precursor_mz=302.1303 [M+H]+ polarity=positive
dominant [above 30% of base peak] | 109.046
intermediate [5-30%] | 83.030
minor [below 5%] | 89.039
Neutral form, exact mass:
301.1227
Possible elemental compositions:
C16H16FN3O2 (+1.2 ppm), C14H21FNO3P (-4.3 ppm), C19H15N3O (+5.0 ppm), C16H19N3OS (-6.2 ppm), C10H18F3N3O4 (-6.4 ppm); 33 CHNOPSFCl formulas within 10 ppm
Predicted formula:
C16H16FN3O2
Main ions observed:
109.046 C7H6F+
Assigned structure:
CN(Cc1ccccc1F)C(=O)c1cc(=O)[nH]c(C2CC2)n1
Which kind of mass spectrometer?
Bruker timsTOF Pro 2
Which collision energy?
60 eV
Collision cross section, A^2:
170.5
